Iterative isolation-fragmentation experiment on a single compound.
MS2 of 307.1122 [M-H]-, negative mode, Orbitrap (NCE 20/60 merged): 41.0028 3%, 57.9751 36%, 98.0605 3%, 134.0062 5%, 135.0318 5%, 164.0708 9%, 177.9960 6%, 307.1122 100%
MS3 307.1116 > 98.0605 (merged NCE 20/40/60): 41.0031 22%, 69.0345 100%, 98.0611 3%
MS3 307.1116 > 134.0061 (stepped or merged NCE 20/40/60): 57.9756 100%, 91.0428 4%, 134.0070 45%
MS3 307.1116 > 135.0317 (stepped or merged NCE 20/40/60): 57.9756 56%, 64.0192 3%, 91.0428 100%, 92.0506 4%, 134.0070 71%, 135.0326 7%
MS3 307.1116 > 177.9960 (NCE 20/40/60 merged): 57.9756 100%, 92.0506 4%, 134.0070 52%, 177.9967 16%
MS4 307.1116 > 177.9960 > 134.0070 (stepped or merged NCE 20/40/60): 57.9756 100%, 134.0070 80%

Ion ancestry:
C15H19N2O3S- -(C10H11NO2S)-> C5H8NO-
C15H19N2O3S- -(C8H15NO3)-> C7H4NS-
C15H19N2O3S- -(C8H14NOS)-> C7H5NO2-
C15H19N2O3S- -(C7H15NO)-> C8H4NO2S- -(CO2)-> C7H4NS-
{"formula": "C15H20N2O3S", "smiles": "CCOC(=O)c1ccc(NC(=S)N2CCC(O)CC2)cc1"}
